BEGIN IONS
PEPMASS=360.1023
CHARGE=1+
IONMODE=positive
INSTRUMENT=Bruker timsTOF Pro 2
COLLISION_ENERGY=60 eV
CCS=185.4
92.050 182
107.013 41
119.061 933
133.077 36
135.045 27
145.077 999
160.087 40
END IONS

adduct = [M+H]+
formula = C17H17N3O4S
smiles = Cc1ccn2cc(CNS(=O)(=O)c3ccc4c(c3)OCCO4)nc2c1
